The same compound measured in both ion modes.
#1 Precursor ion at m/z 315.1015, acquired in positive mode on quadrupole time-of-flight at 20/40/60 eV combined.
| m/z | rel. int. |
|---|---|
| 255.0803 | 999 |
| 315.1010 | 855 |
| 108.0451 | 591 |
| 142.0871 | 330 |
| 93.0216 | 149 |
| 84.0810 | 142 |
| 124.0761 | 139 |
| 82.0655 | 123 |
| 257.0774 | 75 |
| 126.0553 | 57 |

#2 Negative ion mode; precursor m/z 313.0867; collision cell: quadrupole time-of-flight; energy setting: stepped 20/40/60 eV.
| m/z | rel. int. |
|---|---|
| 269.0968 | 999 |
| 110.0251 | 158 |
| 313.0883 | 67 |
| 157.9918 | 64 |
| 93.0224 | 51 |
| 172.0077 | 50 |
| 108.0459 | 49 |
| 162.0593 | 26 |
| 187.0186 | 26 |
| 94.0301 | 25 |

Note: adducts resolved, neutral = 314.0942 from 315.1015 as [M+H]+; 314.0940 from 313.0867 as [M-H]-.
formula	C13H18N2O5S
fragments	from the [M-H]- precursor, 269.0968 C12H17N2O3S-, 172.0077 C6H6NO3S-, 157.9918 C5H4NO3S-, 108.0459 C6H6NO-, 93.0224 C5H3NO-
smiles	c1ncc(OC)cc1S(=O)(=O)N1CCCCC1CC(=O)O
